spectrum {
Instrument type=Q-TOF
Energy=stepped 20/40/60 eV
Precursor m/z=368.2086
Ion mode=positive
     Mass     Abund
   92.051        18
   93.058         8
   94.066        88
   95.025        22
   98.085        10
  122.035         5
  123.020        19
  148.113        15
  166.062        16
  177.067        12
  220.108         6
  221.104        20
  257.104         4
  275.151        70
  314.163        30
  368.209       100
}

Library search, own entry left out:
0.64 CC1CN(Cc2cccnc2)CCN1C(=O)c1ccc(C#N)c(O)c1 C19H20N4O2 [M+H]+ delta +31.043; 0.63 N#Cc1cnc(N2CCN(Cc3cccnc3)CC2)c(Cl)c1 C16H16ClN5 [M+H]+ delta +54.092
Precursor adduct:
[M+H]+
Which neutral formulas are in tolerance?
C20H25N5O2 (+1.4 ppm), C12H29N7O4S (+3.1 ppm), C17H35ClNO3P (-8.1 ppm), C20H30FNO2S (+8.7 ppm), C17H26F5N3 (-9.2 ppm); 35 CHNOPSFCl formulas within 10 ppm
Which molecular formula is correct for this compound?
C20H25N5O2
Precursor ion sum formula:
C20H26N5O2+
Please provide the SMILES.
C1CC1COc1cnc(C(=O)N2CCN(Cc3cccnc3)CC2C)cn1
